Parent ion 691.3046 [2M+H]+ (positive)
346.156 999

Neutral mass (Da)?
345.1477
Based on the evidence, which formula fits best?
C21H19N3O2
Assigned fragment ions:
346.156 C21H20N3O2+
Instrument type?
Bruker timsTOF Pro 2
Which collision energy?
20 eV
Collision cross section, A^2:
265.1
